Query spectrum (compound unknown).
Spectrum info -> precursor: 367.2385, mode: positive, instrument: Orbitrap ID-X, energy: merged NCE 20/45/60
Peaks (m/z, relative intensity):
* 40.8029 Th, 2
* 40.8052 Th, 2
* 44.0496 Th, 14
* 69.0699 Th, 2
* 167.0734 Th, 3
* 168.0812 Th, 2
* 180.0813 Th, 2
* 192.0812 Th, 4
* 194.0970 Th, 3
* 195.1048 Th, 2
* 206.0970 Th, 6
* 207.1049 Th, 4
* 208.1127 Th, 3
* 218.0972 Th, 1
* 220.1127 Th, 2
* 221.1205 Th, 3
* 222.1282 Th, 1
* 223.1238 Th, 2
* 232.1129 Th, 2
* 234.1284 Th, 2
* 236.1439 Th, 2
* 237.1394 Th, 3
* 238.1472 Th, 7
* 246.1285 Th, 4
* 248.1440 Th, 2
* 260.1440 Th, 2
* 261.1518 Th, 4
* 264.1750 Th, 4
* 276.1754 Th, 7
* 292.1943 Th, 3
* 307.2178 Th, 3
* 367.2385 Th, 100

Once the [M+H]+ adduct is accounted for, M = 367.2385 - 1.0073 = 366.2312 Da.
Candidates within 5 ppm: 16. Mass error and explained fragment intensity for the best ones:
C16H30N8S -0.5 ppm, 16%
C14H32FN6O2P +1.0 ppm, 64%
C23H30N2O2 +1.4 ppm, 87%
C13H28F2N8O2 +2.4 ppm, 64%
C15H34N4O4S +3.1 ppm, 48%
C23H30N2O2 (+1.4 ppm, RDBE 10) gives the best fit to the product ions.
Consistent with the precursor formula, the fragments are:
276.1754 C20H22N+, loss of C3H9NO2
261.1518 C19H19N+, loss of C4H12NO2
246.1285 C18H16N+, loss of C5H15NO2
238.1472 C16H18N2+, loss of C7H13O2
207.1049 C15H13N+, loss of C8H18NO2
206.0970 C15H12N+, loss of C8H19NO2
44.0496 C2H6N+, loss of C21H25NO2
Which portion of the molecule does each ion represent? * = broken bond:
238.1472 *c1[nH]c2cccc3c2c1CC1C3C(*)C(C)CN1C
On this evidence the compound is Fumigaclavine C (C23H30N2O2), SMILES C=CC(C)(C)c1[nH]c2cccc3c2c1CC1C3C(OC(C)=O)C(C)CN1C.
The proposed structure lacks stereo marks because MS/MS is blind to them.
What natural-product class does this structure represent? Alkaloids; Tryptophan alkaloids
